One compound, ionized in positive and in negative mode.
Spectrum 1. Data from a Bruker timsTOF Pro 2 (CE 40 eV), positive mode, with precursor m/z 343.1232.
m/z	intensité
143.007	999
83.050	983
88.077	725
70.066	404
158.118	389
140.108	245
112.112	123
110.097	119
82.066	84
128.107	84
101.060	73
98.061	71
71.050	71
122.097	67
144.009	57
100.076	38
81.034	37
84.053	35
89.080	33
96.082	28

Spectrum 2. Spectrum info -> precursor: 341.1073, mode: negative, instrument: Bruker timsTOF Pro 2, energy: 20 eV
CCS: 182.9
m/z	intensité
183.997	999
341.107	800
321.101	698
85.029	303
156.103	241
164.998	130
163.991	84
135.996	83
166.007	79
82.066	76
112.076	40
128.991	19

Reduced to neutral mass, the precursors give 342.1159 from 343.1232 as [M+H]+; 342.1146 from 341.1073 as [M-H]-.
1. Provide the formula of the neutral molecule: C16H20ClFN2O3
2. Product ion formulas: from the [M+H]+ precursor, 158.118 C8H16NO2+, 143.007 C7H5ClF+, 88.077 C4H10NO+, 83.050 C5H7O+, 70.066 C4H8N+
3. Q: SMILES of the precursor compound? CC1CN(C(=O)NCc2ccc(Cl)cc2F)CC2(CCOC2)O1
